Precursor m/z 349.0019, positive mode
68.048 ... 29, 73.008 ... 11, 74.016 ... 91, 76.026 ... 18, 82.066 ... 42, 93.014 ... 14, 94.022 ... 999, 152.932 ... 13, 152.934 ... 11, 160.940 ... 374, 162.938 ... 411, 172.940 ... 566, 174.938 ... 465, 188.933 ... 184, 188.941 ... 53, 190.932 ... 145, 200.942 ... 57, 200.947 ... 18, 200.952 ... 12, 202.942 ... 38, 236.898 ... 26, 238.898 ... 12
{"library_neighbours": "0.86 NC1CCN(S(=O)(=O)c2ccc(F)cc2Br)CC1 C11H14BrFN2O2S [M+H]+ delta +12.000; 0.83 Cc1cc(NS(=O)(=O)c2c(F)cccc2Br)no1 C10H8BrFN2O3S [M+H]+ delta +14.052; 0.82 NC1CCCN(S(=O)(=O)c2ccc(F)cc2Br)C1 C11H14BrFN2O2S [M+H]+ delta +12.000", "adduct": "[M+H]+", "formula": "C12H14BrFN2O2S", "smiles": "CCN(CC(C)C#N)S(=O)(=O)c1ccc(Br)cc1F", "instrument": "Bruker timsTOF Pro 2", "collision_energy": "60 eV", "ccs": "161.5"}
